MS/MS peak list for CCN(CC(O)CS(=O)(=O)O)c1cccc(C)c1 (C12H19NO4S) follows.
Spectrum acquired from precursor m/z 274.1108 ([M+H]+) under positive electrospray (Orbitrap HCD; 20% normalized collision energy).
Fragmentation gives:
- 120.0809	4 <C8H10N+>
- 135.1043	8 <C9H13N+>
- 136.1122	4 <C9H14N+>
- 146.0965	3 <C10H12N+>
- 174.1279	19 <C12H16N+>
- 246.0796	3 <C10H16NO4S+>
- 256.1005	8 <C12H18NO3S+>
- 274.1111	100 <C12H20NO4S+>
